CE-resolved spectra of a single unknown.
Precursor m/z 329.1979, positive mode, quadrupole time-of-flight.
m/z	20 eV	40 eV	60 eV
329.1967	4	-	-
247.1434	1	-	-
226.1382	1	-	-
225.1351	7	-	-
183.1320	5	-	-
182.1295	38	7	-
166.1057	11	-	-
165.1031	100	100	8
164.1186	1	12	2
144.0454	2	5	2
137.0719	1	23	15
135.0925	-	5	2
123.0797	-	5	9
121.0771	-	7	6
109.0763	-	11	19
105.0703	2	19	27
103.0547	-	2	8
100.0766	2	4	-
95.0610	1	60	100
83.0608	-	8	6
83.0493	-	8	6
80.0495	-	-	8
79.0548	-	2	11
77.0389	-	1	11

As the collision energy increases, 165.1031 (C9H13N2O+) gives way to 95.0610 (C5H7N2+) as the dominant ion.
Q: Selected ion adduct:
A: [M+H]+
Q: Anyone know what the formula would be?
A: C18H24N4O2
Q: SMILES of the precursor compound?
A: C1CCOC(c2cnn(C)c2)C1NC(=O)NC(C)c1ccccc1
